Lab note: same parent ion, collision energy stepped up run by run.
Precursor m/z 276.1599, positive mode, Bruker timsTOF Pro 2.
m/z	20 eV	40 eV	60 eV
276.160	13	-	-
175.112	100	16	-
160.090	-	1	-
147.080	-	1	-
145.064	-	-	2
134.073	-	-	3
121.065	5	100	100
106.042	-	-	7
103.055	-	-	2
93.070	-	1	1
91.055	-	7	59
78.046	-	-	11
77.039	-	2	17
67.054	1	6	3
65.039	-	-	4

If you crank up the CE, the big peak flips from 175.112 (C12H15O+) to 121.065 (C8H9O+).
1. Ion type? [M+H]+
2. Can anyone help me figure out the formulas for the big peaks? 175.112 C12H15O+, 121.065 C8H9O+, 91.055 C7H7+, 78.046 C6H6+, 77.039 C6H5+
3. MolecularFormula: C16H21NO3
4. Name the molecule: 1-[1-(3-methoxyphenyl)cyclopentanecarbonyl]azetidin-3-ol
5. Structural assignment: COc1cccc(C2(C(=O)N3CC(O)C3)CCCC2)c1
